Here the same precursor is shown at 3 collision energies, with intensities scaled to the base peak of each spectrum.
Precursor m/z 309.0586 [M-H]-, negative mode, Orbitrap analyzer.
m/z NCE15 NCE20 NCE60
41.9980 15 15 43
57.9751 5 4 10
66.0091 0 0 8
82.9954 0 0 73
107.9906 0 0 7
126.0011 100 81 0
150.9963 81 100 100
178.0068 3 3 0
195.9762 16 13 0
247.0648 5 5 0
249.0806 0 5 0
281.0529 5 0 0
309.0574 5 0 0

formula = C11H14N6OS2
smiles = C(C)CCn1nnc(NC(=S)NC(=O)c2cccs2)n1
